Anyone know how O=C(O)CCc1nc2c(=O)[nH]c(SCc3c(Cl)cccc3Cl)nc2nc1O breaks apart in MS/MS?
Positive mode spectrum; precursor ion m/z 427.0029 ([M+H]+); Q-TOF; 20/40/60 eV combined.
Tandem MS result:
+++ > 30 %: [158.977]
++ 5–30 %: [408.994	123.000]
Ion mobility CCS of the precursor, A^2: 251.8
